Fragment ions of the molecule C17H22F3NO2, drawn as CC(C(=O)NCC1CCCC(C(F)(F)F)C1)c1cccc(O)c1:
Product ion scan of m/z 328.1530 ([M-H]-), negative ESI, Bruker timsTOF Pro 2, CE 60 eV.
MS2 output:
(93.0711; 4)
(106.0428; 45)
(119.0501; 100)
(121.0657; 75)
CCS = 174.2
